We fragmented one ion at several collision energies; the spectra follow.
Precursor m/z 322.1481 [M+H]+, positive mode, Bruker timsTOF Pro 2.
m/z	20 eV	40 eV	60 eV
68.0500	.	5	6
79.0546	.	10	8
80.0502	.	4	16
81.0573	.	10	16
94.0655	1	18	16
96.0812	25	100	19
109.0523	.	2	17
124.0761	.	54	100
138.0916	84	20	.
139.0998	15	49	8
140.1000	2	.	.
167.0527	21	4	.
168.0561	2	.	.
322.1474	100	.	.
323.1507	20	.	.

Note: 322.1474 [C17H24NO3S+] is the top peak at low CE, replaced by 124.0761 [C7H10NO+] once the energy is high.
Product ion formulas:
167.0527 C9H11OS+, 139.0998 C8H13NO+, 138.0916 C8H12NO+, 124.0761 C7H10NO+, 109.0523 C6H7NO+, 96.0812 C6H10N+, 94.0655 C6H8N+, 81.0573 C5H7N+
Neutral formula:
C17H23NO3S
What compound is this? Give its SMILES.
CC(C)c1ccc(S(=O)(=O)Cc2ncc(C(C)(C)C)o2)cc1
